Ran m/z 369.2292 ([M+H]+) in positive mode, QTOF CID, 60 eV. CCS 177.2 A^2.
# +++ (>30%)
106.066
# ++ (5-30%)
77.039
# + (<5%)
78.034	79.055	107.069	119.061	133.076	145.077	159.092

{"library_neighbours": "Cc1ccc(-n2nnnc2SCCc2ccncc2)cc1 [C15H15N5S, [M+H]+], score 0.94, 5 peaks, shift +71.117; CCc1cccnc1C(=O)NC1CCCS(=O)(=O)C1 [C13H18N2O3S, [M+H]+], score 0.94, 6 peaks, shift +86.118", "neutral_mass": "368.2212", "candidate_formulas": "C18H37FO2S2 (+0.1 ppm), C12H30FN8O2P (+1.6 ppm), C21H28N4O2 (+1.9 ppm), C17H33FO7 (+2.4 ppm), C13H32N6O4S (+3.7 ppm); 41 CHNOPSFCl formulas within 10 ppm", "formula": "C21H28N4O2", "smiles": "c1(CCN(C)C(=O)C2C3CCC2(c2ccnn2CCOC)C3)ccncc1"}
